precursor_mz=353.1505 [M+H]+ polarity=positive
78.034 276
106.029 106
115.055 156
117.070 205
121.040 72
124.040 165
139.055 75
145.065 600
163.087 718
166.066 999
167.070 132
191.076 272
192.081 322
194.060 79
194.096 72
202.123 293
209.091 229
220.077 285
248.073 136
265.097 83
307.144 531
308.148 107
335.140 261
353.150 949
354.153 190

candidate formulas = C18H25O5P (-2.1 ppm), C20H20N2O4 (+2.6 ppm), C11H19F3N8S (+7.6 ppm); 72 CHNOPSFCl formulas within 10 ppm
formula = C20H20N2O4
groups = carboxylic acid; amide; benzene ring; pyridine; furan
smiles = c1ccc2cc(C(C)N(CCC)C(=O)c3cc(C(=O)O)ccn3)oc2c1
instrument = Bruker timsTOF Pro 2
collision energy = 20/40/60 eV combined
ccs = 179.6
